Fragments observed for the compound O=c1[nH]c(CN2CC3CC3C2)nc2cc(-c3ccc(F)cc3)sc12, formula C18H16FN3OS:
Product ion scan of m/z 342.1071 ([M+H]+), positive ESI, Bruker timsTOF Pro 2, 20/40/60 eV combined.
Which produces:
major (over 30%) | 342.1075 [C18H17FN3OS+]
moderate (5 to 30%) | 232.0231; 96.0811 [C6H10N+]; 229.0232 [C12H6FN2S+]; 259.0335 [C13H8FN2OS+]; 158.0403; 247.0340 [C12H8FN2OS+]; 260.0411 [C13H9FN2OS+]; 230.0073 [C12H5FNOS+]; 204.0281
minor (up to 5%) | 220.0237; 140.0495; 148.0558
Collision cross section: 182.6
